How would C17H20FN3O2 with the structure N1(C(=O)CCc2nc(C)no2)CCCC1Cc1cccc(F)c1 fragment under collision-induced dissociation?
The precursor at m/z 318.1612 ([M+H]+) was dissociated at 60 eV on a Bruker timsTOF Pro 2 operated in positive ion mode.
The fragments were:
DOMINANT (>30%): 109.0454 | INTERMEDIATE (5-30%): 83.0278 / 115.0547 / 133.0455 / 135.0611 | MINOR (<5%): 69.0453 / 70.0659 / 123.0613 / 146.0529 / 147.0609 / 148.0681 / 163.0922
